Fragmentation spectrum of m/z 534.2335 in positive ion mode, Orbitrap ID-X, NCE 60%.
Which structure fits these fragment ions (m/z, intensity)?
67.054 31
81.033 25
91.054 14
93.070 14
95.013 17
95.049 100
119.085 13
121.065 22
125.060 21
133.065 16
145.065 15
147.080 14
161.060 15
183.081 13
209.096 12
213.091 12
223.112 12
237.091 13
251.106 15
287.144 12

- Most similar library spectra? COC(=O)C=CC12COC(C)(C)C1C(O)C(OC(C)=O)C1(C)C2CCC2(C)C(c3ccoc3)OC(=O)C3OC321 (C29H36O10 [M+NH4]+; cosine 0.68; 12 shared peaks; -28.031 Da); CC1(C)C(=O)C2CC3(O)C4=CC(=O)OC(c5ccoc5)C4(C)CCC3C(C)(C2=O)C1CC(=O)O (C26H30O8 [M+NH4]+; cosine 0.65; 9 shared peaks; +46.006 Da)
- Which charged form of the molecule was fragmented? [M+NH4]+
- Based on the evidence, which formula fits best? C27H32O10
- Assigned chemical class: Lipids and lipid-like molecules > Fatty Acyls > Eicosanoids
- NP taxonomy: Terpenoids / Triterpenoids
- Proposed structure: COC(=O)C(O)C1C2(C)CC3(O)C(C(=O)C2O)C24OC25CC(=O)OC(c2ccoc2)C5(C)CCC4C13C
- Producer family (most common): Meliaceae
